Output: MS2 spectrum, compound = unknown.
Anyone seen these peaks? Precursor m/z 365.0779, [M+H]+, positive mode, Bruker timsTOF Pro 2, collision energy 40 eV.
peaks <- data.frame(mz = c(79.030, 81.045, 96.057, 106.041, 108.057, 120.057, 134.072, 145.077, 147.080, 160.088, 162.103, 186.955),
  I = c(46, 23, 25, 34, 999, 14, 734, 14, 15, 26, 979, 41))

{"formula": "C16H18BrFN4", "smiles": "c1(F)ccc(Br)cc1CNC1CCN(c2ncccn2)CC1"}
